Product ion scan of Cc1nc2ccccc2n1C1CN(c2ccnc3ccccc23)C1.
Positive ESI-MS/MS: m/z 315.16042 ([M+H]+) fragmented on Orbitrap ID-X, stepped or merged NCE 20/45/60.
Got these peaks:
Abundant [above 30% of base peak]: 157.07580 [C10H9N2+] / 315.16010 [C20H19N4+]
Less abundant [5-30%]: 145.07583 [C9H9N2+] / 156.06794 [C10H8N2+] / 171.09162 [C11H11N2+]
Low abundance [below 5%]: 92.04923 / 105.03326 / 130.06496 [C9H8N+] / 183.09164 [C12H11N2+]
